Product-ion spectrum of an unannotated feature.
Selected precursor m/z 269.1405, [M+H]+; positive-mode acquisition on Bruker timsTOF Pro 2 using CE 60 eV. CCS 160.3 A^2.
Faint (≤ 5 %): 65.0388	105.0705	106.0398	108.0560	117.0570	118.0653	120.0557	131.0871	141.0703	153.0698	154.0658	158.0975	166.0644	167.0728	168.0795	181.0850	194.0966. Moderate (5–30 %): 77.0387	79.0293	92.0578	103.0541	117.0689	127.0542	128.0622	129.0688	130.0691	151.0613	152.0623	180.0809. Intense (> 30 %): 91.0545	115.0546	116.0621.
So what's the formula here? C15H16N4O
Elucidated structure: n1nc(N2CCc3ccccc3CC2)ccc1C(N)=O
